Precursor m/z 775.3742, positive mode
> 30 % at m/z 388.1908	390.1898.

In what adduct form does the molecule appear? [2M+H]+
Which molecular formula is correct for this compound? C20H26ClN5O
Which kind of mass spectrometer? Bruker timsTOF Pro 2
Which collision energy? 20 eV
Collision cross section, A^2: 284.0
